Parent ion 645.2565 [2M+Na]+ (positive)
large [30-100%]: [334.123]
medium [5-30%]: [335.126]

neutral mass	311.1333
formula	C16H19F2NO3
rdbe	7
instrument	Bruker timsTOF Pro 2
collision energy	20/40/60 eV combined
ccs	240.8
